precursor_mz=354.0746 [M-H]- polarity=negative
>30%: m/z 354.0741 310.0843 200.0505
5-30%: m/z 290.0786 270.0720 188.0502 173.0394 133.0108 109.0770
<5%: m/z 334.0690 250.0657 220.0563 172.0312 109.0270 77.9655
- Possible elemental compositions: C12H16F3N3O4S (+1.4 ppm), C10H19ClN5O5P (+1.8 ppm), C16H22NO2PS2 (-3.0 ppm), C15H15F2N3O3S (+4.7 ppm), C11H19Cl2F4N3O (-6.3 ppm); 108 CHNOPSFCl formulas within 10 ppm
- Anyone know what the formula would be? C12H16F3N3O4S
- 2D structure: Cc1nn(C)c(C)c1S(=O)(=O)N1CC(C(=O)O)C(C(F)(F)F)C1
- Instrument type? Bruker timsTOF Pro 2
- Which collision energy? 20/40/60 eV combined
- CCS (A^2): 164.8
